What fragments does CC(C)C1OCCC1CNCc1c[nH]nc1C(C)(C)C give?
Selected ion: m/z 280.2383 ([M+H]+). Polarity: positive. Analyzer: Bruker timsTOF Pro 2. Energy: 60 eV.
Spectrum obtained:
m/z                   Relative intensity
-------------------------------------------
80.050                4
81.045                3
83.061                6
94.066                3
95.062                27
107.061               5
109.077               3
121.077               22
122.084               100
137.108               12
CCS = 170.1
